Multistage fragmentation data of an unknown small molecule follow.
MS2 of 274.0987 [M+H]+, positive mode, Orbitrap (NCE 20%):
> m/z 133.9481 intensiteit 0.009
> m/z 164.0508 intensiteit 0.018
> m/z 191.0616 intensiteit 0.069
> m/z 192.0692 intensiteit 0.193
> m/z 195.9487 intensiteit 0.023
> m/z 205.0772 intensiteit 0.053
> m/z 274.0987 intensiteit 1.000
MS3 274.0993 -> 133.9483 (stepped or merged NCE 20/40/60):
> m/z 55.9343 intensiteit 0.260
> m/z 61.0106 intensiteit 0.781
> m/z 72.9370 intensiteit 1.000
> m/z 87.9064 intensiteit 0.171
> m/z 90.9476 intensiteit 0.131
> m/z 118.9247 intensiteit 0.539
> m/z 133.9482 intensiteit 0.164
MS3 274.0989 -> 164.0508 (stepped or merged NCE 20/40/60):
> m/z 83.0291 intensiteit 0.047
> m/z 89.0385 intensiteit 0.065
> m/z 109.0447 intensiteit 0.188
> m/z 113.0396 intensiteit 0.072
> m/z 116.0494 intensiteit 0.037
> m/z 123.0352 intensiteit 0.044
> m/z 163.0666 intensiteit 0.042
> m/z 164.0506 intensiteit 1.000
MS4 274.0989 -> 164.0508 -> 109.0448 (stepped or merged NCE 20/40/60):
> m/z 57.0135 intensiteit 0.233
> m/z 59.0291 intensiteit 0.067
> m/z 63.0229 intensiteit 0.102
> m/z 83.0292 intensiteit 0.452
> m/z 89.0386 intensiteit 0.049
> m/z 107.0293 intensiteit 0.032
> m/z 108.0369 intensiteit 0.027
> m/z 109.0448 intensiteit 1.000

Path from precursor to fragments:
C14H13FN3O2+ -(C5H6N2O)-> C9H7FNO+ -(C2HNO)-> C7H6F+
1. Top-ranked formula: C14H12FN3O2
2. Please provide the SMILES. n1occc1COc1cc(F)ccc1-c1ccnn1C
